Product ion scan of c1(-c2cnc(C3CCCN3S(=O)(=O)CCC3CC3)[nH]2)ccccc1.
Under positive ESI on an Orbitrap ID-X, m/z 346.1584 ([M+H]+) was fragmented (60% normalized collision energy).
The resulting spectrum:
184.0993=999 197.1070=654
145.0757=521 183.0914=505
118.0648=502 158.0835=465
70.0649=189
